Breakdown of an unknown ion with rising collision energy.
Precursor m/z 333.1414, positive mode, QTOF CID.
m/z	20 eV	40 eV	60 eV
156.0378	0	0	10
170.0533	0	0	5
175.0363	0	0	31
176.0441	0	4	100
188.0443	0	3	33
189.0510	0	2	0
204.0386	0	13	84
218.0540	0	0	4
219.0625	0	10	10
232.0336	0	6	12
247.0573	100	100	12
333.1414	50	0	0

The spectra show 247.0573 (C14H9F2O2+) as the strongest signal at low energy, with 176.0441 (C11H6F2+) taking its place at high energy.
- Ionized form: [M+H]+
- Peak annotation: 247.0573 C14H9F2O2+, 232.0336 C13H6F2O2+, 219.0625 C13H9F2O+, 204.0386 C12H6F2O+, 188.0443 C12H6F2+, 176.0441 C11H6F2+, 175.0363 C11H5F2+
- Formula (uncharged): C18H18F2N2O2
- Molecular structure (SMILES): c1(-c2ccc(C(=O)N3CCC(N)C3)c(F)c2)ccc(OC)cc1F
- Chemical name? 1-{2',3-difluoro-4'-methoxy-[1,1'-biphenyl]-4-carbonyl}pyrrolidin-3-amine
